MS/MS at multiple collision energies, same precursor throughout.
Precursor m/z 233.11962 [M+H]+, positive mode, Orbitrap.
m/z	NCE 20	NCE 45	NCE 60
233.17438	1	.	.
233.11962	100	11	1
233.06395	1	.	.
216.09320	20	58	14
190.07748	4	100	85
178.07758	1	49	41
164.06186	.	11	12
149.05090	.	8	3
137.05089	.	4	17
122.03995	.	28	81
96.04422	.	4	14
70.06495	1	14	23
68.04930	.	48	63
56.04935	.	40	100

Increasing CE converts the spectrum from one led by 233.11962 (C12H14FN4+) to one led by 56.04935 (C3H6N+).
Which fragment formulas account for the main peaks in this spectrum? 216.09320 C12H11FN3+; 190.07748 C10H9FN3+; 178.07758 C9H9FN3+; 164.06186 C8H7FN3+; 70.06495 C4H8N+; 68.04930 C4H6N+; 56.04935 C3H6N+. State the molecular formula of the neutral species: C12H13FN4. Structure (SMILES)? NC1CCc2nnc(-c3ccccc3F)n2C1.
